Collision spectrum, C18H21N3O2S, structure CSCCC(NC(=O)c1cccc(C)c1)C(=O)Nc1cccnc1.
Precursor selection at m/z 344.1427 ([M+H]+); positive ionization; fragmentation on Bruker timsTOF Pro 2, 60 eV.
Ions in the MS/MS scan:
idx | M/Z | Int. [%] | label
1 | 91.055 | 100 | C7H7+
2 | 95.061 | 22 | C5H7N2+
3 | 119.051 | 62 | C8H7O+
4 | 121.040 | 5 | C6H5N2O+
